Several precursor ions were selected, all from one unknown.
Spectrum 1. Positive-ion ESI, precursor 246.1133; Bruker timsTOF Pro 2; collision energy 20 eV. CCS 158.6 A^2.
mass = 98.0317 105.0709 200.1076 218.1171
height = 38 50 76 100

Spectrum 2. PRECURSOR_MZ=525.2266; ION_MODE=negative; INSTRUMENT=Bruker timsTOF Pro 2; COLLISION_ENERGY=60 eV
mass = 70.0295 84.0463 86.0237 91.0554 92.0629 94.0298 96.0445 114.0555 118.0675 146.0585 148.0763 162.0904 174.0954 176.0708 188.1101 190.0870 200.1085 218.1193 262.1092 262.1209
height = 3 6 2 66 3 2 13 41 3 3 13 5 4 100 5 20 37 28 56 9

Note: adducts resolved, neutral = 263.1166 from 246.1133 as [M+H-H2O]+, 263.1169 from 525.2266 as [2M-H]-.
Elemental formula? C14H17NO4. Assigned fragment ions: from the [M+H-H2O]+ precursor, 218.1171 C13H16NO2+; 200.1076 C13H14NO+; 105.0709 C8H9+. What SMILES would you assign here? c1(CCNC(=O)C2CCCO2)cccc(C(=O)O)c1.
